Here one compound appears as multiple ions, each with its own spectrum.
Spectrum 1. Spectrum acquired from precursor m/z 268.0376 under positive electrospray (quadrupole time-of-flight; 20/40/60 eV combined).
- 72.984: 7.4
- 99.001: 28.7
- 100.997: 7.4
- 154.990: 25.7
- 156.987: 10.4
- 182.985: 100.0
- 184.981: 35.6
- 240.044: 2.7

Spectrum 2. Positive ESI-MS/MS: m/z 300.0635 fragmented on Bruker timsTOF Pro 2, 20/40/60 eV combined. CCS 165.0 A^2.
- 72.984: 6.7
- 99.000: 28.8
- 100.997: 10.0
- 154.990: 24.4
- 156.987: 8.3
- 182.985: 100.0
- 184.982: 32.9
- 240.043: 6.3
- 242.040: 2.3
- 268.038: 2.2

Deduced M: 299.0565 from 268.0376 as [M+H-CH3OH]+, 299.0562 from 300.0635 as [M+H]+.
{"formula": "C13H14ClNO5", "fragments": "from the [M+H]+ precursor, 240.043 C11H11ClNO3+, 182.985 C8H4ClO3+, 154.990 C7H4ClO2+, 99.000 C5H4Cl+", "smiles": "COC(=O)C(C)(C)NC(=O)c1cc(Cl)c2c(c1)OCO2", "name": "methyl 2-[(7-chloro-1,3-dioxaindan-5-yl)formamido]-2-methylpropanoate"}
